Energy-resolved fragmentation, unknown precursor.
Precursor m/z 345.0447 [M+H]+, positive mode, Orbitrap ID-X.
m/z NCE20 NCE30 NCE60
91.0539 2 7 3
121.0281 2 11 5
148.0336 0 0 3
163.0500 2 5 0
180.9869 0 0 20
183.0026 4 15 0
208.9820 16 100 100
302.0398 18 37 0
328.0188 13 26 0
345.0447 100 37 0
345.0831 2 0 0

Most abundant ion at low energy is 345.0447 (C17H14ClN2O2S+); at high energy it is 208.9820 (C10H6ClOS+).
- Elemental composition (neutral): C17H13ClN2O2S
- Translate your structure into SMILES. Cc1ccc2c(Cl)c(C(=O)Nc3ccc(C(N)=O)cc3)sc2c1
